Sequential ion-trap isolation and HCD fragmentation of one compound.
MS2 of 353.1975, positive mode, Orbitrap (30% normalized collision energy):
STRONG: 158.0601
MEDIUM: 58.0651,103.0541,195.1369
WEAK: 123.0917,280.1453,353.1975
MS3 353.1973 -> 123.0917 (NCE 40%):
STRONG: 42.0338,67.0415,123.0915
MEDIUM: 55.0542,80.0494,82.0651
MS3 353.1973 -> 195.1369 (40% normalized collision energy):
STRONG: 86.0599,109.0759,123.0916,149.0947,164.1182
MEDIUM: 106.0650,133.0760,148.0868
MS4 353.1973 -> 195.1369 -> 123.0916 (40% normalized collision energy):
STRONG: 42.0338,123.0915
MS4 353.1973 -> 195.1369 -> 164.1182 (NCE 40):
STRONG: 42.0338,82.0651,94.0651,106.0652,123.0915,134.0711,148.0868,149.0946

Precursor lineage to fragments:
C20H25N4O2+ -(C13H14N2O2)-> C7H11N2+
{"adduct": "[M+H]+", "formula": "C20H24N4O2", "smiles": "Cc1nn(Cc2ncc(-c3ccccc3)o2)c(C)c1C1COCCN1C"}
